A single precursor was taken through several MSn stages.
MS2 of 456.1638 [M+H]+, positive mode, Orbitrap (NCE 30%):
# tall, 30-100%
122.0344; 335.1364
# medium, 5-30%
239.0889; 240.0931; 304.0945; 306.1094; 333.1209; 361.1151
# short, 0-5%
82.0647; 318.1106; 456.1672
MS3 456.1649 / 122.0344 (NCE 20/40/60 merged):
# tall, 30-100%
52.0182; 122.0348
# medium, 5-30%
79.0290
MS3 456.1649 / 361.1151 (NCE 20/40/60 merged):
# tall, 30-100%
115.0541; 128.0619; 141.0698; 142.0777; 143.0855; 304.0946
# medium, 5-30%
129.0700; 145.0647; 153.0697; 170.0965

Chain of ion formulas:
C23H21F3N5O2+, minus C18H17F3N2O gives C5H4N3O+
- Based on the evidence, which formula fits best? C23H20F3N5O2
- Tentative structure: O=C(Nc1cccnn1)N1CCC(=Cc2cccc(Oc3ccc(C(F)(F)F)cn3)c2)CC1
